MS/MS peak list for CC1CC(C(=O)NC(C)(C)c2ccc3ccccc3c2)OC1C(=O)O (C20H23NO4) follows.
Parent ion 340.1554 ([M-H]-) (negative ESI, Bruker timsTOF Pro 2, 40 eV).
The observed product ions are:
moz: [340.1564,296.1652,168.1030,127.0555,238.1245,98.0611,266.1550,127.0761,81.0346,128.0703,110.0616,138.0940,238.1185,169.1014]
relInt: [999,989,641,521,321,197,189,155,115,108,107,47,41,24]
ann: ["C20H22NO4-","C19H22NO2-","C9H14NO2-","C10H7-","C16H16NO-","C5H8NO-","C18H20NO-",null,"C5H5O-","C6H10NO2-","C6H8NO-","C8H12NO-",null,"C13H13-"]
